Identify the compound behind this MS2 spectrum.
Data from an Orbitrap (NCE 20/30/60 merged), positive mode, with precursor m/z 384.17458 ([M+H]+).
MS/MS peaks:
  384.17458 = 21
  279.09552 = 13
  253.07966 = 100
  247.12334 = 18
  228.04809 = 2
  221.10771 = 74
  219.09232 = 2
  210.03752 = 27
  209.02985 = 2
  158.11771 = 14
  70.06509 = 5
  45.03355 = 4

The [M+H]+ assignment implies a neutral mass of 384.17458 - 1.0073 = 383.1673 Da.
37 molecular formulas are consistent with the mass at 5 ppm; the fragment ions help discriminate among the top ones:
C12H27FN7O2PS +1.2 ppm, 99%
C21H25N3O2S +1.4 ppm, 100%
C13H26F5N3O2S +1.9 ppm, 88%
C11H23F2N9O2S +2.5 ppm, 98%
The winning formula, C21H25N3O2S, shows a +1.4 ppm deviation and RDBE 11.
Annotated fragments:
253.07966 C15H13N2S+, loss of C6H13NO2
247.12334 C17H15N2+, loss of C4H11NO2S
221.10771 C15H13N2+, loss of C6H13NO2S
210.03752 C13H8NS+, loss of C8H18N2O2
158.11771 C8H16NO2+, loss of C13H10N2S
Identification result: quetiapine (C21H25N3O2S) with SMILES OCCOCCN1CCN(C2=Nc3ccccc3Sc3ccccc32)CC1.
